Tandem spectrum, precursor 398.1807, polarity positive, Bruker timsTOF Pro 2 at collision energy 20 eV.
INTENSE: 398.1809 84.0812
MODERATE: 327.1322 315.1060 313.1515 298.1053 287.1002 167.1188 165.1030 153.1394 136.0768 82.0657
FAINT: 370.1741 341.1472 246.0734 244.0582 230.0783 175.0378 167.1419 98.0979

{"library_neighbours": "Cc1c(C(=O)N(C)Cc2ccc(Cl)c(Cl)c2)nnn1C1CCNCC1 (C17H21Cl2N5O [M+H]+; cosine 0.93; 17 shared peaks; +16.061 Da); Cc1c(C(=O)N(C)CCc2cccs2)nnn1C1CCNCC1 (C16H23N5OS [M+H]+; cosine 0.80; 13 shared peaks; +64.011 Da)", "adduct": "[M+H]+", "formula": "C18H22F3N5O2", "diagnostic_ions": "84.0812 = tetrahydropyridinium (piperidine type)", "smiles": "Cc1c(C(=O)N(C)Cc2cccc(OC(F)(F)F)c2)nnn1C1CCNCC1", "name": "N,5-dimethyl-1-(piperidin-4-yl)-N-{[3-(trifluoromethoxy)phenyl]methyl}-1H-1,2,3-triazole-4-carboxamide"}
